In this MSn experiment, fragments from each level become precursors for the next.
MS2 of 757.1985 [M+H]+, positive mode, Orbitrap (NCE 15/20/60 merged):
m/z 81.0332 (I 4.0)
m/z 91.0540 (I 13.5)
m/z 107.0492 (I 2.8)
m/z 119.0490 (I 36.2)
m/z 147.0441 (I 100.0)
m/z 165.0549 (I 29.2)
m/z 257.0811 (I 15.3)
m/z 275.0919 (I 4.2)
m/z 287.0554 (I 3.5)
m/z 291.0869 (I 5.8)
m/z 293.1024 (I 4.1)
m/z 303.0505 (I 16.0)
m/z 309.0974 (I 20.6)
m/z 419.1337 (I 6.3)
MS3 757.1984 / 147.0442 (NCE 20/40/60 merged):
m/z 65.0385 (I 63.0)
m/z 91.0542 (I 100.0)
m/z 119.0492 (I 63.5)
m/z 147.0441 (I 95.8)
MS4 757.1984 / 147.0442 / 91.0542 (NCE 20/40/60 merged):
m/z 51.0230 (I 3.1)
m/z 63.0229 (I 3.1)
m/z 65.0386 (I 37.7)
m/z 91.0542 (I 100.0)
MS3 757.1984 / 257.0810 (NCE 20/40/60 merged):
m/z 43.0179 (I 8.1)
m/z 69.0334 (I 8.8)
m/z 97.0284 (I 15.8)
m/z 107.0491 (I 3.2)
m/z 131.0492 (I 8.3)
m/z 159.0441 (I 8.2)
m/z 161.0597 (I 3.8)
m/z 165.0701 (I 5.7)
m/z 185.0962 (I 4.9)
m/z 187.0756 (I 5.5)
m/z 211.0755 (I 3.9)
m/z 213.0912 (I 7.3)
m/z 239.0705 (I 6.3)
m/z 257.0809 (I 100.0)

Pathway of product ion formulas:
C36H37O18+, minus C27H30O16 gives C9H7O2+, minus C2O2 gives C7H7+
C36H37O18+, minus C21H24O14 gives C15H13O4+
1. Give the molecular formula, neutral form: C36H36O18
2. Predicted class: Flavonoid glycosides
3. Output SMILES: CC1OC(OCC2OC(Oc3c(-c4ccc(O)c(O)c4)oc4cc(O)cc(O)c4c3=O)C(O)C(O)C2OC(=O)C=Cc2ccc(O)cc2)C(O)C(O)C1O
4. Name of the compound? Variabiloside E
